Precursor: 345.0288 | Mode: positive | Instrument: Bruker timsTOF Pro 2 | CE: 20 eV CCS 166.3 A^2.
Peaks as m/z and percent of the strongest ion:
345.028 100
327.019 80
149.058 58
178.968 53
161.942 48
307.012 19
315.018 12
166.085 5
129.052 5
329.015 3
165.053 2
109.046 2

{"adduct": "[M+H]+", "neutral_mass": "344.0209", "precursor_ion": "C11H13ClF3N2O3S+", "fragments": "327.019 C11H11ClF3N2O2S+, 315.018 C10H11ClF3N2O2S+, 166.085 C7H11F3N+, 149.058 C7H8F3+", "neutral_losses": "H2O (water) to 327.019, CH2O (formaldehyde) to 315.018", "formula": "C11H12ClF3N2O3S", "rdbe": "5", "groups": "amide; phenol; trifluoromethyl; aryl chloride", "smiles": "C1CCC(CC(NC(=O)c2snc(O)c2Cl)C(F)(F)F)O1"}
